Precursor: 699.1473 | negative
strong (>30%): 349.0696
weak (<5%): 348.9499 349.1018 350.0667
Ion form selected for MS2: [2M-H]-. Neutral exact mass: 350.0759. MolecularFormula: C16H18N2O3S2. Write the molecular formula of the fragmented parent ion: C32H35N4O6S4-. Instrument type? Bruker timsTOF Pro 2. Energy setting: 20 eV. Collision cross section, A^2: 255.0.
